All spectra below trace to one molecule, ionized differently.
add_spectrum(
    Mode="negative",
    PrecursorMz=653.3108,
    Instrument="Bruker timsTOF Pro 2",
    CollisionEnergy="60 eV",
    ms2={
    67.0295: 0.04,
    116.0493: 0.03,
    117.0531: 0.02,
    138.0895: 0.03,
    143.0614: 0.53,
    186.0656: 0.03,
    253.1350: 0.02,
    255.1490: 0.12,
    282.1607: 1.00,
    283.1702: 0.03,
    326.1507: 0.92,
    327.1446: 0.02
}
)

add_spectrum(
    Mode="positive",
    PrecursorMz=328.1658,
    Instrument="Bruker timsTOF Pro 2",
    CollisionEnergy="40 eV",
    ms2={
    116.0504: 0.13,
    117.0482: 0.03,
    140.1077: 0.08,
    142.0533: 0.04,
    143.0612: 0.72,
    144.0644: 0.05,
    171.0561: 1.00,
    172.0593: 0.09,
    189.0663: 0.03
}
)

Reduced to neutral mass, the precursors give 327.1590 from 653.3108 as [2M-H]-; 327.1585 from 328.1658 as [M+H]+.
FORMULA	C18H21N3O3
FRAGMENTS	from the [2M-H]- precursor, 326.1507 C18H20N3O3-; 282.1607 C17H20N3O-; 143.0614 C9H7N2-; 116.0493 C8H6N-; 67.0295 C3H3N2-
SMILES	O=C(O)CCC1CCCCN1C(=O)c1cccc(-n2cccn2)c1
